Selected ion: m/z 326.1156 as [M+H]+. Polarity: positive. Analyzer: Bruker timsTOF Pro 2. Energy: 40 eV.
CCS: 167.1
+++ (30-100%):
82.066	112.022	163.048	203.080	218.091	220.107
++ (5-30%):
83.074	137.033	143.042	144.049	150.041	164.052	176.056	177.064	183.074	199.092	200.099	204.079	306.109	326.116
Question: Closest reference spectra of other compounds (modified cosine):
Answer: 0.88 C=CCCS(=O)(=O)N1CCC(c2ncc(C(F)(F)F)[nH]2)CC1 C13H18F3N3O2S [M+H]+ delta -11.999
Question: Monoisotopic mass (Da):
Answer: 325.1072
Question: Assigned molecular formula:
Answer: C12H18F3N3O2S
Question: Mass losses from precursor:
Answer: FH (hydrogen fluoride) to 306.109
Question: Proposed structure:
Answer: C(CC)S(=O)(=O)N1CCC(c2nc(C(F)(F)F)c[nH]2)CC1
